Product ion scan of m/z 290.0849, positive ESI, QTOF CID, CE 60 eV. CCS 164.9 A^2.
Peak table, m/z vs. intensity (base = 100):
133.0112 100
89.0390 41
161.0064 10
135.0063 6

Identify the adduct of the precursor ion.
[M+H]+
Computed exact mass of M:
289.0773
Which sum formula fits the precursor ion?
C15H16NO3S+
Which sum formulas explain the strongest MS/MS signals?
161.0064 C9H5OS+, 133.0112 C8H5S+
What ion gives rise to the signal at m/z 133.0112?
C8H5S+
Fragment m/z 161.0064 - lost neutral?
C6H11NO2
Which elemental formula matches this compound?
C15H15NO3S
Compute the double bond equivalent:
9
Functional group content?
carboxylic acid, amide, benzene ring, thiophene
Structure, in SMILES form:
O=C(NC1(C(=O)O)CCCC1)c1ccc2sccc2c1
